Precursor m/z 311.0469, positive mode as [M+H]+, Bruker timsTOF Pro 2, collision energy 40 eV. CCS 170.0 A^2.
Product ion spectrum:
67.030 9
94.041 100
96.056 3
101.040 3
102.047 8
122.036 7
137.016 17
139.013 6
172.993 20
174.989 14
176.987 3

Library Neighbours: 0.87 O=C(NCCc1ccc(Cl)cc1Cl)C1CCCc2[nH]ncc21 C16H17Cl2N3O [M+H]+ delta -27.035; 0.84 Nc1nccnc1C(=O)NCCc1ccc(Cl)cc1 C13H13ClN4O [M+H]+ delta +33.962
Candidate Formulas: C16H7FN2O4 (+2.1 ppm), C13H12Cl2N4O (+2.6 ppm), C11H13F2O6P (-7.0 ppm); 84 CHNOPSFCl formulas within 10 ppm
Formula: C13H12Cl2N4O
Precursor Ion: C13H13Cl2N4O+
Smiles: Nc1nccnc1C(=O)NCCc1c(Cl)cccc1Cl
